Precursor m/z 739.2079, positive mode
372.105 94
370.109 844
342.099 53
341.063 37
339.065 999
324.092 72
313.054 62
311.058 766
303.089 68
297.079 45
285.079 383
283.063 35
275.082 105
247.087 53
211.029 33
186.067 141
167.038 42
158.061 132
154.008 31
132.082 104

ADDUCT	[2M+H]+
FORMULA	C18H16ClN5O2
RDBE	13
GROUPS	amide; benzene ring; aryl chloride
SMILES	CNC(=O)c1ccc(Cl)c(NC(=O)c2cn(-c3cccc(C)c3)nn2)c1
INSTRUMENT	Bruker timsTOF Pro 2
COLLISION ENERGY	40 eV
CCS	262.6
